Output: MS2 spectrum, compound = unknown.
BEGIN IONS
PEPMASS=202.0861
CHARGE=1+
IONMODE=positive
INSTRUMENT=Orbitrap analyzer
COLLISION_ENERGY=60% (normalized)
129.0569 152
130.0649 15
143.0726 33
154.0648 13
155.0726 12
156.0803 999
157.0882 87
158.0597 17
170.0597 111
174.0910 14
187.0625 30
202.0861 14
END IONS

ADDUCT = [M+H]+
NEUTRAL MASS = 201.0790
PRECURSOR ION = C12H12NO2+
NEUTRAL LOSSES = CH2O2 (formic acid (or H2O + CO)) to 156.0803
FORMULA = C12H11NO2
RDBE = 8
GROUPS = carboxylic acid, benzene ring, pyridine
SMILES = CC(C(=O)O)c1cnc2ccccc2c1
NAME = 2-(quinolin-3-yl)propanoic acid
